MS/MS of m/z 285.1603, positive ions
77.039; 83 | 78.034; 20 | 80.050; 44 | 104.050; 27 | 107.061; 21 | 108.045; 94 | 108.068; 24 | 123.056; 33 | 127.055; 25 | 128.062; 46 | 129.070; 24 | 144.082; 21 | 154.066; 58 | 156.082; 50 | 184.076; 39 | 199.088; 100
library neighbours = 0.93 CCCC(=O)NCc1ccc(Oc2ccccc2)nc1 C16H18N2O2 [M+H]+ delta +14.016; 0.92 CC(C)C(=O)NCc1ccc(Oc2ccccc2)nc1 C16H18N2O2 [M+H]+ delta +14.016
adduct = [M+H]+
candidate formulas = C17H20N2O2 (+1.9 ppm), C14H24ClF3 (+4.1 ppm), C12H21ClN6 (+4.9 ppm), C9H25ClN6S (-6.9 ppm), C12H26FO4P (-7.9 ppm); 23 CHNOPSFCl formulas within 10 ppm
formula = C17H20N2O2
fragments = 199.088 C12H11N2O+, 156.082 C11H10N+, 154.066 C11H8N+, 108.045 C6H6NO+, 77.039 C6H5+
diagnostic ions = 77.039 = phenyl
smiles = CCC(C)C(=O)NCc1ccc(Oc2ccccc2)nc1
instrument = Bruker timsTOF Pro 2
collision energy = 60 eV
ccs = 172.8
